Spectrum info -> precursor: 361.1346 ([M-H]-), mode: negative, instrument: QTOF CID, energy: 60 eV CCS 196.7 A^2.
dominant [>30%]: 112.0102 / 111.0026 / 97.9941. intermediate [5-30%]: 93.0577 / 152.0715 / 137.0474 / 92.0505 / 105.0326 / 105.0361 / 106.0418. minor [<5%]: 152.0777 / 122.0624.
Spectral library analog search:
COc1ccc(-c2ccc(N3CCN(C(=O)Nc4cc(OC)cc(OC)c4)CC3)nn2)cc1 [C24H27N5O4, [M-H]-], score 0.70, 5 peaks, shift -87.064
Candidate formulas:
C10H28ClN6O2PS (-0.5 ppm), C17H22N4O3S (+1.7 ppm), C16H25Cl2FN4 (-5.9 ppm), C13H28ClFN2O4S (-6.5 ppm); 92 CHNOPSFCl formulas within 10 ppm
Which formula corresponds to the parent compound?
C17H22N4O3S
Which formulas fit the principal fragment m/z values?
152.0715 C8H10NO2-; 122.0624 C7H8NO-; 112.0102 C4H4N2S-; 111.0026 C4H3N2S-; 105.0361 C7H5O-; 97.9941 C3H2N2S-; 92.0505 C6H6N-
How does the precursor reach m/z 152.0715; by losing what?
C9H11N3OS
Structure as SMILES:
s1cc(CN2CCCC2)nc1NC(=O)c1[nH]c(C)c(C(=O)OC)c1C
